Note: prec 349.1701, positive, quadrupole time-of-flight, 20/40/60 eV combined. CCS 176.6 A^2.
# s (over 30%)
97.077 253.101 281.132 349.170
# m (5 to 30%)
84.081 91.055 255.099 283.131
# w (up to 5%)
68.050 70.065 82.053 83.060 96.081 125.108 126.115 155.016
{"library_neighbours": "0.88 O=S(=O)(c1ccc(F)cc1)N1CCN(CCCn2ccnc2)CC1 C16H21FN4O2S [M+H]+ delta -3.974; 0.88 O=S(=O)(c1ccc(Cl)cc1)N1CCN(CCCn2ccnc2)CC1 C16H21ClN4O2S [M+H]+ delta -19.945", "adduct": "[M+H]+", "formula": "C17H24N4O2S", "smiles": "c1cncn1CCCN1CCN(S(=O)(=O)c2ccc(C)cc2)CC1", "name": "1-[3-(1H-imidazol-1-yl)propyl]-4-(4-methylbenzenesulfonyl)piperazine"}
